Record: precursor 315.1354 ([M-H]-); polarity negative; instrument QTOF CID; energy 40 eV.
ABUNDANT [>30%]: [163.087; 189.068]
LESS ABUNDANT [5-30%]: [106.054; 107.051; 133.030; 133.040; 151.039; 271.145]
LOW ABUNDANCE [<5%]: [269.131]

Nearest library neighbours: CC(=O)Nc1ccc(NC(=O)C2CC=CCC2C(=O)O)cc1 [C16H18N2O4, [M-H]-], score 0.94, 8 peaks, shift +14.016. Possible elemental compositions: C17H20N2O4 (+1.2 ppm), C10H26ClN4O3P (-1.4 ppm), C20H19F3 (-3.8 ppm), C13H16N8O2 (+9.7 ppm); 46 CHNOPSFCl formulas within 10 ppm. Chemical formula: C17H20N2O4. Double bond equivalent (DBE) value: 9. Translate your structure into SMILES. CCC(=O)Nc1ccc(NC(=O)C2CC=CCC2C(=O)O)cc1.
